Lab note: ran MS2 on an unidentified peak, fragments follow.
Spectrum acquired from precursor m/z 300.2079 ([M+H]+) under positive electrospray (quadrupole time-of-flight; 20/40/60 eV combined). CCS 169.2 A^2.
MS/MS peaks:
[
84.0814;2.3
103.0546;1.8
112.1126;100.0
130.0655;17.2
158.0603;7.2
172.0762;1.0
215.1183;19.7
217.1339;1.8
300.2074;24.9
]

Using [M+H]+, the arithmetic 300.2079 - 1.0073 gives 299.2006 Da for M.
11 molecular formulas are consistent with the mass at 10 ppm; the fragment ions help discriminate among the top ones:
C15H26FN3O2 -0.9 ppm, 66%
C18H25N3O +2.9 ppm, 98%
C8H23F2N9O +4.2 ppm, 85%
C13H25F4N3 +7.2 ppm, 66%
C11H22FN9 +8.0 ppm, 67%
Selected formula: C18H25N3O (error +2.9 ppm, RDBE 8).
Subformula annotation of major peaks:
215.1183 C13H15N2O+, loss of piperidine (C5H11N)
158.0603 C10H8NO+, loss of C8H18N2
130.0655 C9H8N+, loss of C9H18N2O
112.1126 C7H14N+, loss of C11H12N2O
Taken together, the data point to C1CCN(CCN(C)Cc2cc(=O)[nH]c3ccccc23)CC1 (C18H25N3O).
